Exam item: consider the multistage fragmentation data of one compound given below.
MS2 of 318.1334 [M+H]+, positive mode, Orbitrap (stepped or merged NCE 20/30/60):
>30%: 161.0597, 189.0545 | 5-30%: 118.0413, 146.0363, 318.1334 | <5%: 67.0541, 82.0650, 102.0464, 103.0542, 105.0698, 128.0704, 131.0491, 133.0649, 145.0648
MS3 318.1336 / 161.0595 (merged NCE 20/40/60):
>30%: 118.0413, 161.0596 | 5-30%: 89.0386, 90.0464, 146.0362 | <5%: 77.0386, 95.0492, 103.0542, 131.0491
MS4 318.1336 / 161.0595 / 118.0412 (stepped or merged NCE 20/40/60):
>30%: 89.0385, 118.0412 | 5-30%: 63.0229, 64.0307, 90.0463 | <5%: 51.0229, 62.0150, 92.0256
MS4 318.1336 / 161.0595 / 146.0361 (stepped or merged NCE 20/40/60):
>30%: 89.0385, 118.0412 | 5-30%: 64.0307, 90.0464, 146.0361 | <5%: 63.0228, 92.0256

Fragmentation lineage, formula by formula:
C17H20NO5+, minus C7H11NO3 gives C10H9O2+, minus C2H3O gives C8H6O+
C17H20NO5+, minus C7H11NO3 gives C10H9O2+, minus CH3 gives C9H6O2+
1. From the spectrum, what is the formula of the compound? C17H19NO5
2. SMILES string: COc1ccc2c(c1)C=C(C(=O)N1CCC(C(=O)O)CC1)CO2
3. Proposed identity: 1-(6-methoxy-2H-chromene-3-carbonyl)piperidine-4-carboxylic acid
